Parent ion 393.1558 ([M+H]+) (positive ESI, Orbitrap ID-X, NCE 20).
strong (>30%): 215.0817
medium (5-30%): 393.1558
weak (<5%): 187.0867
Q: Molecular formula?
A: C21H20N4O4
Q: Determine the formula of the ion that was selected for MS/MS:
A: C21H21N4O4+
Q: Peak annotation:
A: 215.0817 C12H11N2O2+
Q: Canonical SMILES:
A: O1CC(=O)N(C)c2ccc(NC(=O)CCCc3nc(=O)c4ccccc4[nH]3)cc21
